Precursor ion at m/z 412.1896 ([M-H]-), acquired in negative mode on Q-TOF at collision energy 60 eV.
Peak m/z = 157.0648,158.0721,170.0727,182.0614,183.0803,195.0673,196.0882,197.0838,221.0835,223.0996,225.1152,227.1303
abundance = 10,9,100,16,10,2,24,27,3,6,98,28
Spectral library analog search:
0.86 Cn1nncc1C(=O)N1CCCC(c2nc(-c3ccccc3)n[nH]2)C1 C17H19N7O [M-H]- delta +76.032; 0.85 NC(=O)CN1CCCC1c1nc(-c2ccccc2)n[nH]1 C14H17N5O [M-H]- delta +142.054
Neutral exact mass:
413.1964
Neutral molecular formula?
C23H23N7O
What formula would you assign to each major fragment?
227.1303 C13H15N4-; 225.1152 C13H13N4-; 223.0996 C13H11N4-; 197.0838 C11H9N4-; 196.0882 C12H10N3-; 170.0727 C10H8N3-; 158.0721 C9H8N3-
Which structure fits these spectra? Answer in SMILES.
O=C(c1cn(Cc2ccccc2)nn1)N1CCCC(c2n[nH]c(-c3ccccc3)n2)C1
